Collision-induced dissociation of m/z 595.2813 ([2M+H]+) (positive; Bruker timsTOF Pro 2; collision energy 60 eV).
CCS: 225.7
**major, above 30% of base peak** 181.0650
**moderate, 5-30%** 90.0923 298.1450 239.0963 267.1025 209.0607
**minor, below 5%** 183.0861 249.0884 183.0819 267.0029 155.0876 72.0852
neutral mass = 297.1365
precursor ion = C36H39N2O6+
fragments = 298.1450 C18H20NO3+; 267.1025 C17H15O3+; 239.0963 C15H13NO2+; 209.0607 C14H9O2+; 183.0819 C13H11O+; 181.0650 C13H9O+; 155.0876 C12H11+; 90.0923 C4H12NO+
formula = C18H19NO3
rdbe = 10
groups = amide; alcohol; benzene ring; furan
smiles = CC(CO)N(C)C(=O)Cc1cc2c(ccc3ccccc32)o1
name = N-(1-hydroxypropan-2-yl)-N-methyl-2-{naphtho[2,1-b]furan-2-yl}acetamide
